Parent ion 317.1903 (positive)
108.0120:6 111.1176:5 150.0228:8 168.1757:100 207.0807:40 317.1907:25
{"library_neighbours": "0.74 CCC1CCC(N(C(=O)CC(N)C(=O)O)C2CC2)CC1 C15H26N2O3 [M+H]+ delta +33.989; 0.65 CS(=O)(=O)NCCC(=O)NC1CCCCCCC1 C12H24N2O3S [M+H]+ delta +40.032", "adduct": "[M+H]+", "neutral_mass": "316.1821", "formula": "C15H28N2O3S", "smiles": "C1(N(C(=O)CCNS(C)(=O)=O)C2CC2)CCC(CC)CC1", "instrument": "Bruker timsTOF Pro 2", "collision_energy": "20 eV", "ccs": "176.9"}
